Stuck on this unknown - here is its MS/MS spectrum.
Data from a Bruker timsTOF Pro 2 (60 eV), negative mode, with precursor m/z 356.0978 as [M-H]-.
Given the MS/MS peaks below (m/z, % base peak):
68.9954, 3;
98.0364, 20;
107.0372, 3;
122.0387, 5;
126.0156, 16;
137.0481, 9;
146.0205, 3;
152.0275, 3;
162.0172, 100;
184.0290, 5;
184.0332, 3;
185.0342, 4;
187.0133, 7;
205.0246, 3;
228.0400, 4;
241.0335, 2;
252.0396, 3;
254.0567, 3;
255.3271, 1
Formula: C14H14F3N5O3
Smiles: CCOc1nc(C(F)(F)F)ccc1C(=O)N1CCn2c(n[nH]c2=O)C1
